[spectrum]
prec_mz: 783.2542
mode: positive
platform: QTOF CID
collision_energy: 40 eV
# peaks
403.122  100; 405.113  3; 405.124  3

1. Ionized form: [2M+Na]+
2. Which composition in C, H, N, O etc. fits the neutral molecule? C17H21FN4O3S
